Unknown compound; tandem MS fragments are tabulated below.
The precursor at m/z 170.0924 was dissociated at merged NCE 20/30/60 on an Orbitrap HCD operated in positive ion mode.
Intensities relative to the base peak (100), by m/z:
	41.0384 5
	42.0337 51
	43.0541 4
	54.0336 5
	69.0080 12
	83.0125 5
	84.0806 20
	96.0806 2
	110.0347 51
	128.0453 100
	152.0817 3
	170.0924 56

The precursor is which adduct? [M+H]+. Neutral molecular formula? C7H11N3O2. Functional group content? carboxylic acid. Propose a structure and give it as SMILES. Cc1c(C(=O)O)nnn1C(C)C. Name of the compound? 5-methyl-1-(propan-2-yl)-1H-1,2,3-triazole-4-carboxylic acid.
